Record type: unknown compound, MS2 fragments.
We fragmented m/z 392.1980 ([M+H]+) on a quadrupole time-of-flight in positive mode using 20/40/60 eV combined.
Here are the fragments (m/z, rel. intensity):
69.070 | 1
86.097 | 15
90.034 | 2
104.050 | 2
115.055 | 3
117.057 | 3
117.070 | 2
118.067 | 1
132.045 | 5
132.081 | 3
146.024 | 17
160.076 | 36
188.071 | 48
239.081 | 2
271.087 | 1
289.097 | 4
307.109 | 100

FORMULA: C23H25N3O3
NAME: N-[2-(cyclopentylcarbamoyl)phenyl]-3-(2-oxopyrrolidin-1-yl)benzamide
SMILES: O=C(Nc1ccccc1C(=O)NC1CCCC1)c1cccc(N2CCCC2=O)c1
